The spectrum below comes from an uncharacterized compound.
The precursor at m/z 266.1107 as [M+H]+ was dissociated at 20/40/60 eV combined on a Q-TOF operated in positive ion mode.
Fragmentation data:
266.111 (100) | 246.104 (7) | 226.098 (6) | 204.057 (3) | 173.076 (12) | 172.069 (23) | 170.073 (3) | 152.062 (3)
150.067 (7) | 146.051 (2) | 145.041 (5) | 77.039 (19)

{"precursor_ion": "C13H14F2N3O+", "formula": "C13H13F2N3O", "smiles": "n12c(nnc1C(F)(F)Oc1ccccc1)CCCC2"}
